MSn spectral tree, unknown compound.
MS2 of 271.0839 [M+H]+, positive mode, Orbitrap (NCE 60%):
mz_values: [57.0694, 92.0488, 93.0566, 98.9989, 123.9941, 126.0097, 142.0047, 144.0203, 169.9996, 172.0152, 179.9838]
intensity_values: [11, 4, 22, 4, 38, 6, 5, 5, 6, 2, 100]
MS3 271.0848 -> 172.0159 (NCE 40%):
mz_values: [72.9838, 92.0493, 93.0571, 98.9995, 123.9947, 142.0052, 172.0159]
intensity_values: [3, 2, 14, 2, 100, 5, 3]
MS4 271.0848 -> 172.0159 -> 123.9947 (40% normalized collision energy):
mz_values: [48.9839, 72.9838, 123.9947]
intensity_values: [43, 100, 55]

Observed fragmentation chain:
C12H16ClN2O3+ -(C5H9NO)-> C7H7ClNO2+ -(CH4O2)-> C6H3ClN+
formula: C12H15ClN2O3
smiles: CC(C)(C)NC(=O)Nc1ccc(Cl)c(C(=O)O)c1
